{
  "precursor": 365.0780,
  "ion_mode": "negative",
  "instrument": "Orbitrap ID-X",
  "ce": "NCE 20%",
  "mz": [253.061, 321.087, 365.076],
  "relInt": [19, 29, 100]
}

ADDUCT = [M-H]-
FORMULA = C19H14N2O6
FRAGMENTS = 321.087 C18H13N2O4-; 253.061 C14H9N2O3-
CLASS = Anilides
GROUPS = carboxylic acid, amide, phenol, benzene ring, furan
SMILES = O=C(Nc1ccc(O)c(C(=O)O)c1)c1cccc(NC(=O)c2ccco2)c1
